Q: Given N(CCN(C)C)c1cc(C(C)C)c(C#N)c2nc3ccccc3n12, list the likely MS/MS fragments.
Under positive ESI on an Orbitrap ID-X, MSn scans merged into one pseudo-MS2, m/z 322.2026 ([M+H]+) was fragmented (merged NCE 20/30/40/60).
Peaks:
x=72.0806 y=73 = C4H10N+
x=80.0493 y=13
x=125.0707 y=52
x=162.1024 y=50
x=261.1134 y=54 = C16H13N4+
x=262.1212 y=27 = C16H14N4+
x=277.1452 y=47 = C17H17N4+
x=322.2033 y=100 = C19H24N5+
